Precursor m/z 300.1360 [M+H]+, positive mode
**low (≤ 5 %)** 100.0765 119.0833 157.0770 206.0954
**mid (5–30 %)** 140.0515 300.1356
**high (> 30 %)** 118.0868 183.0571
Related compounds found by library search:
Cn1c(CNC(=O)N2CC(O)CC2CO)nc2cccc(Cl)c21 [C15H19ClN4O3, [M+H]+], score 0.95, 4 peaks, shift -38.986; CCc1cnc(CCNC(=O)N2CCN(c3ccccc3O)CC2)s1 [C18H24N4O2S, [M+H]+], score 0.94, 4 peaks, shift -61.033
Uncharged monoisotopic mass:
299.1281
Formula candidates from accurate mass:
C13H24ClF2NS (+0.4 ppm), C10H19F2N3O5 (-1.9 ppm), C13H18FN3O4 (+2.0 ppm), C9H23ClN5O2P (+3.1 ppm); 29 CHNOPSFCl formulas within 10 ppm
Predicted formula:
C13H18FN3O4
Putative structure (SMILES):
COc1ccnc(CNC(=O)N2CC(O)CC2CO)c1F
Name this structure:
N-[(3-fluoro-4-methoxypyridin-2-yl)methyl]-4-hydroxy-2-(hydroxymethyl)pyrrolidine-1-carboxamide
Which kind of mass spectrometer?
Bruker timsTOF Pro 2
Energy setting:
20 eV
Collision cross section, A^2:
167.0
